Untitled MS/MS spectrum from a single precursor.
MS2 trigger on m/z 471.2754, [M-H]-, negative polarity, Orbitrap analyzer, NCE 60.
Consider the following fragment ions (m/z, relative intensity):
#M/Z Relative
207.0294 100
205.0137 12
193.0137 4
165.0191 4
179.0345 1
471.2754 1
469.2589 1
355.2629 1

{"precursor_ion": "C28H39O6-", "fragments": "207.0294 C10H7O5-, 205.0137 C10H5O5-, 193.0137 C9H5O5-", "formula": "C28H40O6", "rdbe": "9", "smiles": "CC(C)CC(c1c(O)c(C=O)c(O)c(C=O)c1O)C1(C)CCC2C1C1C(CCC2(C)O)C1(C)C"}
